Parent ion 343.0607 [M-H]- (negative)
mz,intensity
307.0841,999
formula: C16H13ClN4O3
precursor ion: C16H12ClN4O3-
neutral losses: ClH (hydrogen chloride) to 307.0841
smiles: COC(=O)c1ccc2c(=O)[nH]c(C(Cl)=Cc3cnn(C)c3)nc2c1
instrument: Bruker timsTOF Pro 2
collision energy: 20 eV
ccs: 187.0
